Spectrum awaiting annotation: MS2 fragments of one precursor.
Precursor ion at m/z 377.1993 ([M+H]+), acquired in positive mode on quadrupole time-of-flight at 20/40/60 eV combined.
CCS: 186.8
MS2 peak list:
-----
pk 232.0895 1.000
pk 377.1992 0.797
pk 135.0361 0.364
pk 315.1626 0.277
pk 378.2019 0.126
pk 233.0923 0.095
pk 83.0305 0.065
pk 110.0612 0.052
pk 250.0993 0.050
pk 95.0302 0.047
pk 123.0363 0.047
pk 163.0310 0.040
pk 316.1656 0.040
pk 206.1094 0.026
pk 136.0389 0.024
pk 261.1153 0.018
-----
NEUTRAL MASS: 376.1911
FRAGMENTS: 315.1626 C17H20FN4O+; 232.0895 C12H11FN3O+; 95.0302 C6H4F+
FORMULA: C19H25FN4O3
RDBE: 9
GROUPS: amide, alcohol, benzene ring, piperidine, aryl fluoride
NAME: 2-({1-[1-(2-fluorophenyl)-5-propyl-1H-1,2,4-triazole-3-carbonyl]piperidin-3-yl}oxy)ethan-1-ol
SMILES: CCCc1nc(C(=O)N2CCCC(OCCO)C2)nn1-c1ccccc1F
